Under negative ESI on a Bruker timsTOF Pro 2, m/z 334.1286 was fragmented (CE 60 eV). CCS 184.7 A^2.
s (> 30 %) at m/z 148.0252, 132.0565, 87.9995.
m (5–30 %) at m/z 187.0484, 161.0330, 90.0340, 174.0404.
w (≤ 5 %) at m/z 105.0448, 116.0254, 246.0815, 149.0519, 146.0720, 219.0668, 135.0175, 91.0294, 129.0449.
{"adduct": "[M-H]-", "formula": "C16H16F3N5", "smiles": "Cc1ccc(C#N)c(N2CCCC(c3ncc(C(F)(F)F)[nH]3)C2)n1"}
